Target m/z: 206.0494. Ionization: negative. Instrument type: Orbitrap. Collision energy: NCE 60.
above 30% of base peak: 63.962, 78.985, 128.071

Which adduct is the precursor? [M-H]-. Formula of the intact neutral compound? C7H13NO4S. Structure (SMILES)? CS(=O)(=O)N1CCCCC1C(=O)O. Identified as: 1-(methylsulfonyl)piperidine-2-carboxylic acid.
